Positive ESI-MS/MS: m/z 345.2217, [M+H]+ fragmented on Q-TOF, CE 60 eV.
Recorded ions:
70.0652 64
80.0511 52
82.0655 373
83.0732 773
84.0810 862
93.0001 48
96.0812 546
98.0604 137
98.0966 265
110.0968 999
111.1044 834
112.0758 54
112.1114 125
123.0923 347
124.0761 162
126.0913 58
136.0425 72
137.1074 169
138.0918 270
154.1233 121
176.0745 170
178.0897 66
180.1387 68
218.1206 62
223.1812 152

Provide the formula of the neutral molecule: C17H32N2O3S. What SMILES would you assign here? C1CCN(CCS(=O)(=O)C(C)C)CC1C(=O)NC1CCCCC1.
